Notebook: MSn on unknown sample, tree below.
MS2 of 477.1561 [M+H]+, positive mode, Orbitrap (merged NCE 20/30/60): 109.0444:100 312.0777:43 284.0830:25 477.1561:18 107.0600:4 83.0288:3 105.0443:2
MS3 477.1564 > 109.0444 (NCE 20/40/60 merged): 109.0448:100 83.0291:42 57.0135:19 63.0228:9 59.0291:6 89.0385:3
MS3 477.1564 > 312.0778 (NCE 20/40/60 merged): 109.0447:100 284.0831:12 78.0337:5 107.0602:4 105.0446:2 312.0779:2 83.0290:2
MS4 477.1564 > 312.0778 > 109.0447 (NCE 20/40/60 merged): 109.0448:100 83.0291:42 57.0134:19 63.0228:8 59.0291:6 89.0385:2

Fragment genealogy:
C25H22FN4O5+ -(C18H16N4O5)-> C7H6F+
C25H22FN4O5+ -(C9H11NO2)-> C16H11FN3O3+ -(C9H5N3O3)-> C7H6F+
- Neutral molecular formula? C25H21FN4O5
- Proposed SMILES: CCOC(=O)c1ccccc1NC(=O)Cn1c(=O)n(Cc2ccc(F)cc2)c(=O)c2ncccc21
